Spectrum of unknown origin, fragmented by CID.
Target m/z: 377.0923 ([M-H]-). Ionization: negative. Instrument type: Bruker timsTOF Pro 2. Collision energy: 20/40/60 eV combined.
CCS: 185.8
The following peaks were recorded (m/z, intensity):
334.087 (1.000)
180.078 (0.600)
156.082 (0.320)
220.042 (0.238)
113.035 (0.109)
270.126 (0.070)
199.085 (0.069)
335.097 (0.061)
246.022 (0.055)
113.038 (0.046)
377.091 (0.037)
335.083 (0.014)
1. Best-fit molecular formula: C16H18N4O5S
2. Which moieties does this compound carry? amide; urea; benzene ring
3. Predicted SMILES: Cc1ccc(S(=O)(=O)n2ccc(C(=O)NCCC(=O)NC(N)=O)c2)cc1
